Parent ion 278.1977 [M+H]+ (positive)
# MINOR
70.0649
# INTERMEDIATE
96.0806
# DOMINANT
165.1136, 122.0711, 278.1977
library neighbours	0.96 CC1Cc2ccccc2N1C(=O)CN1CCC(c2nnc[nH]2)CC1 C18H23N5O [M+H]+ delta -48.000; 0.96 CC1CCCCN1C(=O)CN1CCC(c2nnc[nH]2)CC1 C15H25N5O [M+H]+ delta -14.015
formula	C14H23N5O
fragments	165.1136 C8H13N4+, 122.0711 C6H8N3+, 96.0806 C6H10N+
smiles	C1CN(CC(=O)N2CCCCC2)CCC1c1ncn[nH]1
instrument	Orbitrap ID-X
collision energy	stepped or merged NCE 20/30/60
